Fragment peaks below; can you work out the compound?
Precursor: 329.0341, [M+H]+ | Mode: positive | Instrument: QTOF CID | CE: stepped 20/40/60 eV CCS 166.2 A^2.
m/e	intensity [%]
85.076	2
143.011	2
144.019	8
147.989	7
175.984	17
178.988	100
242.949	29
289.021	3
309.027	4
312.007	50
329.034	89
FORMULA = C11H12ClF3N2O2S
SMILES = FC(F)(F)c1cc(Cl)ccc1S(=O)(=O)N1CCC(N)C1
